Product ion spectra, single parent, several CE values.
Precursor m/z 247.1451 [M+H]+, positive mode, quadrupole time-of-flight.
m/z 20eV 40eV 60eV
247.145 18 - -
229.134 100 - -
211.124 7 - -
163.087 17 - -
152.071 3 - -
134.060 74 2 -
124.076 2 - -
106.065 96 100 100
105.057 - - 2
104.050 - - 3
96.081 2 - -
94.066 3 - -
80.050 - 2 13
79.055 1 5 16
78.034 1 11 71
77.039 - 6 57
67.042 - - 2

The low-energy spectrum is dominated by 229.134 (C14H17N2O+), the high-energy spectrum by 106.065 (C7H8N+).
1. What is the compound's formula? C14H18N2O2
2. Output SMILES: c1ccc(CC)c(C(=O)N2CC(O)C3(CC3)C2)n1
3. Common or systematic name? 5-(3-ethylpyridine-2-carbonyl)-5-azaspiro[2.4]heptan-7-ol
